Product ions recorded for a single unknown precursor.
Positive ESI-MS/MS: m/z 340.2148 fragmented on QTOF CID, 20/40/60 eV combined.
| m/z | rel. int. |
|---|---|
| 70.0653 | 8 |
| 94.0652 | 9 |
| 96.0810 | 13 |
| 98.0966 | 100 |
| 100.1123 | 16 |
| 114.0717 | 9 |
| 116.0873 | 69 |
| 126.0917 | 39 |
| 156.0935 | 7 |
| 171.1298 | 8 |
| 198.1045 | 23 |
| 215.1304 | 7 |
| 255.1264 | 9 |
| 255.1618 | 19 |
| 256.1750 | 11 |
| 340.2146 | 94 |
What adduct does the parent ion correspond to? [M+H]+
Which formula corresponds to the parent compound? C16H26FN5O2
Which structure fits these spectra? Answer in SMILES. CCN(CC(=O)NCC1CC(F)CN1Cc1noc(C)n1)C1CC1
